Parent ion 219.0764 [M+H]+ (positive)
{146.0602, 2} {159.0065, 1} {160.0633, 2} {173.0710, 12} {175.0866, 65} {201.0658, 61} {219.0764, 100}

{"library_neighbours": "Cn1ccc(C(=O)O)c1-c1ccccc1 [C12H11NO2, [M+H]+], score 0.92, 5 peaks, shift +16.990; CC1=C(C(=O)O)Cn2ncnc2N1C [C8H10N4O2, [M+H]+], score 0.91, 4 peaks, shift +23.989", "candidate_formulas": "C11H10N2O3 (-0.1 ppm), C9H12F2N2S (+0.9 ppm), C6H11ClN6O (+3.8 ppm), C6H13F3N2OS (-4.3 ppm); 6 CHNOPSFCl formulas within 5 ppm", "formula": "C11H10N2O3", "fragments": "201.0658 C11H9N2O2+; 175.0866 C10H11N2O+; 173.0710 C10H9N2O+", "groups": "carboxylic acid, benzene ring", "smiles": "Cn1nc(CC(=O)O)c2ccccc2c1=O", "instrument": "Orbitrap ID-X", "collision_energy": "20% (normalized)"}
